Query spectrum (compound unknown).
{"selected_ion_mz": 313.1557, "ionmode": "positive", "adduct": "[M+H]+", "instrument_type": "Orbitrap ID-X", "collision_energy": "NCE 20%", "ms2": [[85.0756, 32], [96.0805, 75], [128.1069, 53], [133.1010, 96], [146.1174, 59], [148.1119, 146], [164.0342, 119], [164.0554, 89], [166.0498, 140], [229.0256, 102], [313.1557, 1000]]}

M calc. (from [M+H]+): 313.1557 - 1.0073 = 312.1484 Da
At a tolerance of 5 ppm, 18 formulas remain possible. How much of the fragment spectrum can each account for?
C13H23F3N2OS +0.3 ppm, 56%
C15H21FN2O4 -0.4 ppm, 79%
C11H20N8OS +1.1 ppm, 54%
C18H20N2O3 +3.3 ppm, 79%
C16H22F2N2S +4.0 ppm, 67%
Rather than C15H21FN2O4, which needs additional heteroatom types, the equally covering C18H20N2O3 is selected (+3.3 ppm, RDBE 10).
My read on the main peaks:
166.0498 C8H8NO3+, loss of C10H13N
164.0342 C8H6NO3+, loss of C10H15N
148.1119 C10H14N+, loss of C8H7NO3
133.1010 C10H13+, loss of C8H8N2O3
On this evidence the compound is 6-methyl-5-({[4-(propan-2-yl)phenyl]methyl}carbamoyl)pyridine-3-carboxylic acid (C18H20N2O3), SMILES Cc1ncc(C(=O)O)cc1C(=O)NCc1ccc(C(C)C)cc1.
